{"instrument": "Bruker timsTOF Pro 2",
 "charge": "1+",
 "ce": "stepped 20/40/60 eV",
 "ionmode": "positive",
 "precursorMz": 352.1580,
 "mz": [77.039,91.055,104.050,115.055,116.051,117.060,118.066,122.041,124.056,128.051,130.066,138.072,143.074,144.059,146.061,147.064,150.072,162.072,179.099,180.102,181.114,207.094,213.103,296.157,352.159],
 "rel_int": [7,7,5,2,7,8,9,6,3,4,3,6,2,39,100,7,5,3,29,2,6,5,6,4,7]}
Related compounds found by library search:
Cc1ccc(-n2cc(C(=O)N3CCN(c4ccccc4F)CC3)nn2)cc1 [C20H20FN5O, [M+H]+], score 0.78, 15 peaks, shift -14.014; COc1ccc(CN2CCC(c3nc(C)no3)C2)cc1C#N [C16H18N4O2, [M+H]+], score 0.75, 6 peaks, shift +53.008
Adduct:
[M+H]+
Which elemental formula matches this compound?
C19H18FN5O
What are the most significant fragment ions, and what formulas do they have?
179.099 C10H12FN2+; 138.072 C8H9FN+; 122.041 C7H5FN+
Does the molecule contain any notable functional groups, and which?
amide; aniline nitrogen; benzene ring; piperazine; aryl fluoride
Output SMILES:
O=C(c1cn(-c2ccccc2)nn1)N1CCN(c2ccccc2F)CC1
Identify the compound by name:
1-(2-fluorophenyl)-4-(1-phenyl-1H-1,2,3-triazole-4-carbonyl)piperazine
